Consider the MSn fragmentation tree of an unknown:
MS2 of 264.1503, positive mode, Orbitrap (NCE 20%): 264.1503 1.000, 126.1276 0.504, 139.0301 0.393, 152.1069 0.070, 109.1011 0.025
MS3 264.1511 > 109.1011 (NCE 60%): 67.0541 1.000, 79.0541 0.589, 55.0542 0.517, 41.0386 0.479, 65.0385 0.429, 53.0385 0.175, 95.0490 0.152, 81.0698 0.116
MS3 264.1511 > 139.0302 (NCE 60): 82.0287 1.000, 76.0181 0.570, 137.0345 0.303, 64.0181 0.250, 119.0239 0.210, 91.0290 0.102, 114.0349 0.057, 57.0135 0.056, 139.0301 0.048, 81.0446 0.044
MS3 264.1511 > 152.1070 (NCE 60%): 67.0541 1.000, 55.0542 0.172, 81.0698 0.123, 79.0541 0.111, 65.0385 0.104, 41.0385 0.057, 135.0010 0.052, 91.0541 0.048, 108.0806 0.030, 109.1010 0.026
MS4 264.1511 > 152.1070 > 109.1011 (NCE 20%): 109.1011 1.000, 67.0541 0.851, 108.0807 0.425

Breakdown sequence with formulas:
C14H19FN3O+ -(C6H6FN3O)-> C8H13+
C14H19FN3O+ -(C8H15N)-> C6H4FN2O+
C14H19FN3O+ -(C5H5FN2)-> C9H14NO+ -(CHNO)-> C8H13+
In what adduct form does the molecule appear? [M+H]+. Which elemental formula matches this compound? C14H18FN3O. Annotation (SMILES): O=C(Nc1ccc(F)nc1)N1CC2CCCC(C2)C1.
